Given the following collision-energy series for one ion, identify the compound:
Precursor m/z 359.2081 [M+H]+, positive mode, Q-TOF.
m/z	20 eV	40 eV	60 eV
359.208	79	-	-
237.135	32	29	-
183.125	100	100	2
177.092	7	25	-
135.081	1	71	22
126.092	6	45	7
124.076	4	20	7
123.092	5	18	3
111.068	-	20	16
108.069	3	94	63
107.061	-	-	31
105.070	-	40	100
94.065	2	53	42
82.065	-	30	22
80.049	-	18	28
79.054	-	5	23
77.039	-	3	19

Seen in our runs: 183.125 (C8H15N4O+) tops the low-energy scan, 105.070 (C8H9+) tops the high-energy scan.
What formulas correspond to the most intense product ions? 237.135 C11H17N4O2+; 183.125 C8H15N4O+; 177.092 C11H13O2+; 135.081 C9H11O+; 126.092 C7H12NO+; 124.076 C7H10NO+; 108.069 C6H8N2+; 107.061 C6H7N2+. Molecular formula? C19H26N4O3. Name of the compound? 3-(2,3-dimethylphenoxy)-1-[(3S,4S)-3-methoxy-4-(1-methyl-1H-1,2,3-triazol-4-yl)pyrrolidin-1-yl]propan-1-one. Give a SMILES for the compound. COC1CN(C(=O)CCOc2cccc(C)c2C)CC1c1cn(C)nn1.
